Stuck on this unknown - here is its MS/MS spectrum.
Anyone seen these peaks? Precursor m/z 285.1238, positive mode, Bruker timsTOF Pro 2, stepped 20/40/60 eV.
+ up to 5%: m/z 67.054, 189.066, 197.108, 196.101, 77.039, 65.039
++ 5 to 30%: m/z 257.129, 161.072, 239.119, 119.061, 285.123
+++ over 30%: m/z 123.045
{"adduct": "[M+H]+", "neutral_losses": "CO (carbon monoxide) to 257.129", "formula": "C16H16N2O3", "smiles": "Cc1cc(C)c(C(=O)N2c3ccccc3NC(=O)C2C)o1", "name": "4-(3,5-dimethylfuran-2-carbonyl)-3-methyl-1,2,3,4-tetrahydroquinoxalin-2-one"}
